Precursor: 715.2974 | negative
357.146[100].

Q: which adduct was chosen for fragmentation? [2M-H]-. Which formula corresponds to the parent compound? C19H22N2O5. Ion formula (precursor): C38H43N4O10-. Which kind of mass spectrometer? Bruker timsTOF Pro 2. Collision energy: 20 eV. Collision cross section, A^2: 274.4.
